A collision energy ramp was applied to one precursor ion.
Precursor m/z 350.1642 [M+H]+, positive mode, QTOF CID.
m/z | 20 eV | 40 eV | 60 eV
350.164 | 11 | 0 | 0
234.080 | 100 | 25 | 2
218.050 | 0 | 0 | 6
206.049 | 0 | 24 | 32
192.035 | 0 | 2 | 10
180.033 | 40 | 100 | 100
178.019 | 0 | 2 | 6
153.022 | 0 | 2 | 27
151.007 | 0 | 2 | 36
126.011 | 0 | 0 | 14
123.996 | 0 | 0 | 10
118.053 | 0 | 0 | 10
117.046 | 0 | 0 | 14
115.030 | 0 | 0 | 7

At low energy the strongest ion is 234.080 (C12H13ClN3+), but at high energy 180.033 (C8H7ClN3+) outgrows it.
fragments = 234.080 C12H13ClN3+; 206.049 C10H9ClN3+; 180.033 C8H7ClN3+; 153.022 C7H6ClN2+; 151.007 C7H4ClN2+; 126.011 C6H5ClN+; 123.996 C6H3ClN+; 118.053 C7H6N2+
formula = C18H24ClN3O2
name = 5-chloro-4-methyl-2-{4-[(oxan-2-yl)methoxy]piperidin-1-yl}pyridine-3-carbonitrile
smiles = Cc1c(Cl)cnc(N2CCC(OCC3CCCCO3)CC2)c1C#N
